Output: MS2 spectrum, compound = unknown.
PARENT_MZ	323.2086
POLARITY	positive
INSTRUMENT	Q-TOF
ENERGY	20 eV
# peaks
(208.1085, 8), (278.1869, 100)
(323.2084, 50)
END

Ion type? [M+H]+. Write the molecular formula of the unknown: C16H26N4O3. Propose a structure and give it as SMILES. CCC(CC)c1cc(C(=O)N2CCN(C(C)C(N)=O)CC2)on1. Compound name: 2-{4-[3-(pentan-3-yl)-1,2-oxazole-5-carbonyl]piperazin-1-yl}propanamide.
